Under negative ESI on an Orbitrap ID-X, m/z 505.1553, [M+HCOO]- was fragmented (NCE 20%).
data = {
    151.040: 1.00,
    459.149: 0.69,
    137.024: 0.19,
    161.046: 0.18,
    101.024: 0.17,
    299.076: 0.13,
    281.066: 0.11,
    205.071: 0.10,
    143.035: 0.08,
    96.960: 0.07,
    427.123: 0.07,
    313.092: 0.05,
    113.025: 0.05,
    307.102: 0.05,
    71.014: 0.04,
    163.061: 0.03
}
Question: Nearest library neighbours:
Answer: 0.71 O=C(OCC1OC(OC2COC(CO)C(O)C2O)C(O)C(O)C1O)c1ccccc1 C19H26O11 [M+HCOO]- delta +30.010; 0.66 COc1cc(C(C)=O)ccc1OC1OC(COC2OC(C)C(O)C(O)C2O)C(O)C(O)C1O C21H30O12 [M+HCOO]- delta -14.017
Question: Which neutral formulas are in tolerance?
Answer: C17H25F5N4O3S (+0.7 ppm), C14H21FN10O7 (-1.7 ppm), C20H28O12 (-2.1 ppm), C12H26ClF5N8OS (+2.6 ppm), C24H26ClF5O (-4.6 ppm); 141 CHNOPSFCl formulas within 5 ppm
Question: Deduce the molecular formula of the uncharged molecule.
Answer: C20H28O12
Question: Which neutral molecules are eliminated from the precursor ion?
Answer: CH2O2 (formic acid from the adduct) to 459.149
Question: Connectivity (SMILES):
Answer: COC(=O)c1ccccc1OC1OC(CO)C(O)C(O)C1OC1OC(C)C(O)C(O)C1O
